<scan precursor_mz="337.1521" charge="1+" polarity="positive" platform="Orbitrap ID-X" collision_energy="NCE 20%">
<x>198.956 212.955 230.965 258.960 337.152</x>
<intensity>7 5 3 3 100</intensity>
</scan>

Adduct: [M+Na]+
Candidate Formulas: C16H24F2N2S (+0.2 ppm), C18H22N2O3 (-0.5 ppm), C9H24FN6O3P (-0.9 ppm), C15H23FN2O4 (-4.2 ppm); 17 CHNOPSFCl formulas within 5 ppm
Formula: C18H22N2O3
